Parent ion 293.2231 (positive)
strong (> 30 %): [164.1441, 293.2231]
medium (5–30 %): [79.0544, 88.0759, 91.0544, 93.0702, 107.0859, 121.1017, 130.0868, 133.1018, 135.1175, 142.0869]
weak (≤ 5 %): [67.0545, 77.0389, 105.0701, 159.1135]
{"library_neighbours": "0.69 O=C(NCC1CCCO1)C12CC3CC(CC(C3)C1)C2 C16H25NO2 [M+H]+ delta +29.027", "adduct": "[M+H]+", "neutral_mass": "292.2151", "formula": "C17H28N2O2", "fragments": "164.1441 C11H18N+; 135.1175 C10H15+; 133.1018 C10H13+; 130.0868 C6H12NO2+; 121.1017 C9H13+; 107.0859 C8H11+; 93.0702 C7H9+; 88.0759 C4H10NO+", "smiles": "O=C(CCNC1CC2CC1C1CCCC21)N1CCOCC1", "instrument": "Bruker timsTOF Pro 2", "collision_energy": "stepped 20/40/60 eV", "ccs": "176.4"}
